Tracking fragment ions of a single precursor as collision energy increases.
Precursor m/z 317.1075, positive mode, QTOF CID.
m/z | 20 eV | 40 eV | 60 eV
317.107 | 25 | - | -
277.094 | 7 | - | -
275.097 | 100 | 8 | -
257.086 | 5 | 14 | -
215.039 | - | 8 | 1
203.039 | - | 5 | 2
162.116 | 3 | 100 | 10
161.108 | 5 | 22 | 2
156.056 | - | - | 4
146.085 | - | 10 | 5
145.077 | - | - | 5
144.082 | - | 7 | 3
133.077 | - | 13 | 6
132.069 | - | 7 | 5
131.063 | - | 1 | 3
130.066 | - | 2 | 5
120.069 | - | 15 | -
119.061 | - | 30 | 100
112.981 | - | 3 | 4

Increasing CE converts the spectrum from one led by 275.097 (C13H15N4OS+) to one led by 119.061 (C7H7N2+).
Q: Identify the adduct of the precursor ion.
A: [M+H]+
Q: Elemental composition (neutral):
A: C15H16N4O2S
Q: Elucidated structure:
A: CC(=O)N1CC(C)CN(C(=O)c2cnsn2)c2ccccc21
